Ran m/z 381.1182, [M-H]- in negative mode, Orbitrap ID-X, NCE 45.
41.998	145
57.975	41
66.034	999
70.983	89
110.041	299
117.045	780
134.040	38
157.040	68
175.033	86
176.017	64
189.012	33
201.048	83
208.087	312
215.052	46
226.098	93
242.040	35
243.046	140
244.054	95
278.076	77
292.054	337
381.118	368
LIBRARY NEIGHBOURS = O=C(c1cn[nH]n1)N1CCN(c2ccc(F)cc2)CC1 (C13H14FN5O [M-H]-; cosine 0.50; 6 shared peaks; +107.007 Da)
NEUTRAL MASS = 382.1264
CANDIDATE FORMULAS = C22H20ClFN2O (+1.7 ppm), C17H25F3O2S2 (+1.8 ppm), C12H15FN10O4 (-1.8 ppm), C20H19FN4OS (-2.3 ppm), C12H21ClF2N8S (-3.1 ppm); 70 CHNOPSFCl formulas within 5 ppm
FORMULA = C20H19FN4OS
PRECURSOR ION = C20H18FN4OS-
FRAGMENTS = 110.041 C6H5FN-, 66.034 C4H4N-, 41.998 CNO-
DIAGNOSTIC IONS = 41.998 = cyanate
RDBE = 13
GROUPS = amide; aniline nitrogen; benzene ring; piperazine; thiazole; aryl fluoride
SMILES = c1(C(=O)N2CCN(c3ccccc3F)CC2)csc(Nc2ccccc2)n1
